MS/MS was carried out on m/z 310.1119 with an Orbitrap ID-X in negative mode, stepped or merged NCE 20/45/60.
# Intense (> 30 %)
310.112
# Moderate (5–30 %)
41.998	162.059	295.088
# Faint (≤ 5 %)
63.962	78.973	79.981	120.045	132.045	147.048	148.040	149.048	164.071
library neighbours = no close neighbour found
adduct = [M-H]-
formula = C15H21NO4S
fragments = 295.088 C14H17NO4S-; 162.059 C6H12NO2S-; 41.998 CNO-
smiles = COc1ccc(C(=O)NS(=O)(=O)C2CCCCC2)c(C)c1
